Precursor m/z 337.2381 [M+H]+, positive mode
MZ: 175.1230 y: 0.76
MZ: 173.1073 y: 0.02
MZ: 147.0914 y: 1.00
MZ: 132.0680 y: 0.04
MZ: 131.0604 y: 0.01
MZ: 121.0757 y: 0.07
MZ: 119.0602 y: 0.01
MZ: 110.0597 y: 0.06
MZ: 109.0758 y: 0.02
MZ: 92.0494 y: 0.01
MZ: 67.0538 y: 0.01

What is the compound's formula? C21H28N4
Which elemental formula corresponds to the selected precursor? C21H29N4+
Interpreted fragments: 175.1230 C11H15N2+; 147.0914 C9H11N2+; 132.0680 C8H8N2+; 121.0757 C7H9N2+
What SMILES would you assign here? c1ccc(N2CCN(Cc3cccnc3N3CCCCC3)CC2)cc1
Instrument: Orbitrap ID-X
CE: NCE 60%
